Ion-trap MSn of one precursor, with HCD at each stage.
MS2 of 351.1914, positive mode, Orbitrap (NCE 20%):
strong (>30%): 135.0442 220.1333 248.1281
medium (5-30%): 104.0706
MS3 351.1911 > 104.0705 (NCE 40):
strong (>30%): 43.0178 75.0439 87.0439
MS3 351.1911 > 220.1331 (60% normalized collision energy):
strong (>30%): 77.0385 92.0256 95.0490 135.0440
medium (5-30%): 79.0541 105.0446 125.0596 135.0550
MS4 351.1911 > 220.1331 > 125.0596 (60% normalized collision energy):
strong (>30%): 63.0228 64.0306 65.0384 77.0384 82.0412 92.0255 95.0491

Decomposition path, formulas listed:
C18H27N2O5+ -(C14H17NO3)-> C4H10NO2+
C18H27N2O5+ -(C5H9NO3)-> C13H18NO2+ -(C6H9N)-> C7H9O2+
{"adduct": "[M+H]+", "formula": "C18H26N2O5", "smiles": "COC(=O)CCNC(=O)C(CC(C)C)NC(=O)c1ccc(OC)cc1"}
